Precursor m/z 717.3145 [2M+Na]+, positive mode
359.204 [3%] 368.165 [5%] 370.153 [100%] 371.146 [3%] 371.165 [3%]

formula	C21H21N3O2
instrument	Bruker timsTOF Pro 2
collision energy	stepped 20/40/60 eV
ccs	262.6
